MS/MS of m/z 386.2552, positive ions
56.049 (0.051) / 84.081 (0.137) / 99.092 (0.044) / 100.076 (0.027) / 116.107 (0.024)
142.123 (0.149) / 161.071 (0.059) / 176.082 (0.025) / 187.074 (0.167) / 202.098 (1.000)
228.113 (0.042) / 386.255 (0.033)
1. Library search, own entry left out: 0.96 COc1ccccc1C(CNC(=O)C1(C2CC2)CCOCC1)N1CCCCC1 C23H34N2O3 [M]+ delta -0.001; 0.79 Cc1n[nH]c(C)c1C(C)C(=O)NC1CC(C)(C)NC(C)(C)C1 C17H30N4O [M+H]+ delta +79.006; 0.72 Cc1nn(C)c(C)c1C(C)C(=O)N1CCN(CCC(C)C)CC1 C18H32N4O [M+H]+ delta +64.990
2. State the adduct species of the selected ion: [M+H]+
3. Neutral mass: 385.2478
4. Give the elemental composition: C21H31N5O2
5. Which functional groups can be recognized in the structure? methoxy, tertiary amine, benzene ring, piperazine, morpholine, pyrimidine
6. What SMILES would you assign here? COc1cccc2ncnc(N3CCN(CC4CN(C(C)C)CCO4)CC3)c12
7. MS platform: Orbitrap ID-X
8. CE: NCE 45
